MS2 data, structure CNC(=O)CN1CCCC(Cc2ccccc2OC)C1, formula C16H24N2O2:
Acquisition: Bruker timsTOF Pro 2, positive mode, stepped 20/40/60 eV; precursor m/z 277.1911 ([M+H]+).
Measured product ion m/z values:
277.1917 [100] 218.1549 [96] 91.0548 [15] 121.0656 [11]
CCS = 167.8
